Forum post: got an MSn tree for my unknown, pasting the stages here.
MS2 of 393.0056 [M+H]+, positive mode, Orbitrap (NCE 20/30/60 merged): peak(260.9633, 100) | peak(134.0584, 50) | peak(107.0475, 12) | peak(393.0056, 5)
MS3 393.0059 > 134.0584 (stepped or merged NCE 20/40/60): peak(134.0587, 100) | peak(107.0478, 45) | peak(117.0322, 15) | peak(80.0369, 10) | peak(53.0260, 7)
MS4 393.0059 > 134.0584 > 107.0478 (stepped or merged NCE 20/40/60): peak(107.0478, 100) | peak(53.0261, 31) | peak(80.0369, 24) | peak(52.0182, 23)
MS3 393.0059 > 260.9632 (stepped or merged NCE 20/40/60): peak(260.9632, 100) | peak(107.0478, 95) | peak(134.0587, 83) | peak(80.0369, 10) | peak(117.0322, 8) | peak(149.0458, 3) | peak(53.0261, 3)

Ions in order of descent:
C11H14IN4O4+ -(C5H8IO4)-> C6H6N4+ -(CHN)-> C5H5N3+
C11H14IN4O4+ -(C5H8O4)-> C6H6IN4+
1. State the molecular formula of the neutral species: C11H13IN4O4
2. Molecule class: Nucleosides, nucleotides, and analogues > Pyrrolopyrimidine nucleosides and nucleotides
3. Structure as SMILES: Nc1ncnc2c1c(I)cn2C1OC(CO)C(O)C1O
4. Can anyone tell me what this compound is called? 5-Iodotubercidin
